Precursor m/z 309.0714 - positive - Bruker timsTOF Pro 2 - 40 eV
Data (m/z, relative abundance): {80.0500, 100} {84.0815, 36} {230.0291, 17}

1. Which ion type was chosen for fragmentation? [M+H]+
2. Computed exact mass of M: 308.0637
3. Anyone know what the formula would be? C13H17BrN4
4. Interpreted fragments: 230.0291 C8H13BrN3+, 84.0815 C5H10N+, 80.0500 C5H6N+
5. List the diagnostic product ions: 84.0815 = tetrahydropyridinium (piperidine type)
6. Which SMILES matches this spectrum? Brc1cnn(C2CCN(Cc3cc[nH]c3)CC2)c1
